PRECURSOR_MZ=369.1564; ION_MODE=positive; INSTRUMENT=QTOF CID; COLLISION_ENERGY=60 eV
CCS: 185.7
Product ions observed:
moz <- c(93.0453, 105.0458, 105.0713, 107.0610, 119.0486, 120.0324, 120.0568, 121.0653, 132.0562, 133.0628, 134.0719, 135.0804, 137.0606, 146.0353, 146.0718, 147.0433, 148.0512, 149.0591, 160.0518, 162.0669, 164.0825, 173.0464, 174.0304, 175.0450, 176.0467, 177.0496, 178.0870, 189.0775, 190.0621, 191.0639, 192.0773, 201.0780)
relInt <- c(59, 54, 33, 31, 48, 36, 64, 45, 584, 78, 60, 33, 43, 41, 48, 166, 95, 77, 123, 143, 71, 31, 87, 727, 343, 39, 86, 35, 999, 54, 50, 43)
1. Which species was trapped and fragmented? [M+H]+
2. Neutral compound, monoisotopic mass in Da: 368.1485
3. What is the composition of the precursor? C19H21N4O4+
4. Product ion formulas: 190.0621 C9H8N3O2+, 162.0669 C8H8N3O+, 132.0562 C7H6N3+
5. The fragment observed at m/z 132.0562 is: C7H6N3+
6. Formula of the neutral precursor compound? C19H20N4O4
7. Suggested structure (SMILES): COc1ccc2c(c1)OCCN(C(=O)c1cnc3c(cnn3C)c1OC)C2
8. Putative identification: 8-methoxy-4-{4-methoxy-1-methyl-1H-pyrazolo[3,4-b]pyridine-5-carbonyl}-2,3,4,5-tetrahydro-1,4-benzoxazepine
